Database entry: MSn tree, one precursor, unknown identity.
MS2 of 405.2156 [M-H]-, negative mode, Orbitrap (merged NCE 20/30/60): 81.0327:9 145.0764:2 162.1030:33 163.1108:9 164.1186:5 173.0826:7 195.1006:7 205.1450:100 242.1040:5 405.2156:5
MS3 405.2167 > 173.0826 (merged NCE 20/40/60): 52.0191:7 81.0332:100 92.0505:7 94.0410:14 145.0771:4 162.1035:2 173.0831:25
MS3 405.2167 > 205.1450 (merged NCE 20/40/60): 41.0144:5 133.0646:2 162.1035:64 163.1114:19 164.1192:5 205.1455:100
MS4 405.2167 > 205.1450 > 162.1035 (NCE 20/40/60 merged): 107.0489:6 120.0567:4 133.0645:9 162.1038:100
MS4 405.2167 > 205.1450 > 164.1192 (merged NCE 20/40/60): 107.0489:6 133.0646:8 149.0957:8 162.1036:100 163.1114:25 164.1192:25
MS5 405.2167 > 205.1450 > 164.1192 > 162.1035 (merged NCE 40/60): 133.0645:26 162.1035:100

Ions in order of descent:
C21H25N8O- -(C12H16N4O)-> C9H9N4-
C21H25N8O- -(C10H8N4O)-> C11H17N4- -(C2H5N)-> C9H12N3-
C21H25N8O- -(C10H8N4O)-> C11H17N4- -(C2H3N)-> C9H14N3- -(H2)-> C9H12N3-
1. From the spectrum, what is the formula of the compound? C21H26N8O
2. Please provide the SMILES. n1nc(C2CCCC2)n2c1C(C)N(C(=O)Nc1ccn(Cc3ccncc3)n1)CC2
